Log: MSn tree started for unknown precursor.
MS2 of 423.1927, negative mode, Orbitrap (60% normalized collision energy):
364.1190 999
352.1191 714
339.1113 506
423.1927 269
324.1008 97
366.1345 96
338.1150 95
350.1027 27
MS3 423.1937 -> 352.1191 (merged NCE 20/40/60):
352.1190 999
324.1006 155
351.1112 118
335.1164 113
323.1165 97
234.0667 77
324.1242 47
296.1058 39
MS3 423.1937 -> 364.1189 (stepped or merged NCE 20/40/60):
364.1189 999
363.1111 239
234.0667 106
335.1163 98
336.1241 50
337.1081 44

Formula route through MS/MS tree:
C25H23N6O- -(C4H9N)-> C21H14N5O-
C25H23N6O- -(C3H9N)-> C22H14N5O-
Question: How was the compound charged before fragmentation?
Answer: [M-H]-
Question: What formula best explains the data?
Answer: C25H24N6O
Question: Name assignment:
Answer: Pibenzimol
Question: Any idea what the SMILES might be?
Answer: CN1CCN(c2ccc3nc(-c4ccc5nc(-c6ccc(O)cc6)[nH]c5c4)[nH]c3c2)CC1
